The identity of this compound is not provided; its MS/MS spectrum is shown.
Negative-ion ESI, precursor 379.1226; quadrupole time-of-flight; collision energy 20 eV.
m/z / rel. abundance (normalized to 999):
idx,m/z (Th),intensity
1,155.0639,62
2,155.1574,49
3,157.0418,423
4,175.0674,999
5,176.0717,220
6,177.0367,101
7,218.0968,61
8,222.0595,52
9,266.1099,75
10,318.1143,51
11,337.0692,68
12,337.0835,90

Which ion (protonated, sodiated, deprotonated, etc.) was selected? [M+HCOO]-. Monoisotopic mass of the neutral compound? 334.1241. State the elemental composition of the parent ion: C17H17F2N4O4-. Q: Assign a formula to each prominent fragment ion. 266.1099 C16H13FN3-; 175.0674 C10H8FN2-; 157.0418 C6H6FN2O2-. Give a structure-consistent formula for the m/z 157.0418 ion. C6H6FN2O2-. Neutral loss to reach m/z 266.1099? CH4FNO4. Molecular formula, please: C16H16F2N4O2. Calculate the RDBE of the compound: 10. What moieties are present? amide, benzene ring, pyrrolidine, pyrazole, aryl fluoride. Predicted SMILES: Cc1c(C(=O)N2CC(F)CC2C(N)=O)cnn1-c1ccccc1F.
